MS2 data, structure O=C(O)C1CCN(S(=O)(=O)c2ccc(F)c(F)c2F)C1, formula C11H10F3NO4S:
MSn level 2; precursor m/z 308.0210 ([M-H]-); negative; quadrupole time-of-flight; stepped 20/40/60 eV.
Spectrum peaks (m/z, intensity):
# big peaks (30-100%)
131.012 [C6H2F3-]; 244.025 [C10H8F2NO2S-]; 264.031 [C10H9F3NO2S-]
# mid-size peaks (5-30%)
111.005 [C6HF2-]; 113.021; 153.052; 154.011; 176.982 [C6H3F2O2S-]; 184.975; 202.985 [C7H3F2NO2S-]; 308.021 [C11H9F3NO4S-]
# small peaks (0-5%)
90.998 [C6F-]; 93.014 [C6H2F-]; 136.974; 156.980 [C6HF2NS-]; 164.969; 189.978 [C6H2F2NO2S-]; 194.973 [C6H2F3O2S-]; 209.983
Collision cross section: 156.8
